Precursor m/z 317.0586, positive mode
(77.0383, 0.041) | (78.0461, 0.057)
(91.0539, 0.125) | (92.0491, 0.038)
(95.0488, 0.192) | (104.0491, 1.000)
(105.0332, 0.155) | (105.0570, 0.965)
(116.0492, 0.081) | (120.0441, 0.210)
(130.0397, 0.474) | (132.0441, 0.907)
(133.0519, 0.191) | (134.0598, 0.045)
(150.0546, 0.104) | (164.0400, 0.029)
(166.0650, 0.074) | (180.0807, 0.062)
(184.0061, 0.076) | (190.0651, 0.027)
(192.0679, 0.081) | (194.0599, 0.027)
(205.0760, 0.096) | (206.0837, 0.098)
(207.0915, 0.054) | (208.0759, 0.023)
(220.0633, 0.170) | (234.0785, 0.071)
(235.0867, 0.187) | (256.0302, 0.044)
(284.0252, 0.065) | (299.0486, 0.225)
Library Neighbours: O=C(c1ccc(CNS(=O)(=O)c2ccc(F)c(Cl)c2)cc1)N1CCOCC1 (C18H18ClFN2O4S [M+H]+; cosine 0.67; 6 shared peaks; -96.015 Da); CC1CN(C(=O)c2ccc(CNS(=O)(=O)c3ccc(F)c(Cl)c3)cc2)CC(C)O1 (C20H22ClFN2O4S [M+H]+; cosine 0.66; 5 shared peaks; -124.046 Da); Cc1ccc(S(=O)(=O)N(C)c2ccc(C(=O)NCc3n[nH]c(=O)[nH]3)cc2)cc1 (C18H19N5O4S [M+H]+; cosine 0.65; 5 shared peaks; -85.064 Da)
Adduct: [M+H]+
Candidate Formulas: C15H12N2O4S (-1.4 ppm), C15H18ClFS2 (-2.9 ppm), C11H15ClF2O6 (-3.8 ppm); 41 CHNOPSFCl formulas within 5 ppm
Formula: C15H12N2O4S
Fragments: 132.0441 C8H6NO+; 105.0570 C7H7N+; 104.0491 C7H6N+
Diagnostic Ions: 105.0332 = benzoyl
Groups: carboxylic acid; aniline nitrogen; sulfonamide; benzene ring
Smiles: CN(C1=NS(=O)(=O)c2ccccc21)c1ccccc1C(=O)O
Instrument: Orbitrap ID-X
Collision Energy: NCE 60
